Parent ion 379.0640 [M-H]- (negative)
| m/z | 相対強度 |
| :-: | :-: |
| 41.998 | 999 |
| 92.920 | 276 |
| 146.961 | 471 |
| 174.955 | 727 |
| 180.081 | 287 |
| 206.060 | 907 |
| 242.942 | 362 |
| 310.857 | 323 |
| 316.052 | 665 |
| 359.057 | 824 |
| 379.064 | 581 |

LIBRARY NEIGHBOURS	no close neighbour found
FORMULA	C21H14ClFN2O2
FRAGMENTS	359.057 C21H12ClN2O2-; 206.060 C14H8NO-; 180.081 C13H10N-; 41.998 CNO-
GROUPS	amide; imide; urea; benzene ring; aryl fluoride; aryl chloride
SMILES	O=C(NC(=O)c1c(F)cccc1Cl)NC1c2ccccc2-c2ccccc21
INSTRUMENT	Orbitrap ID-X
COLLISION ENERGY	merged NCE 15/20/60
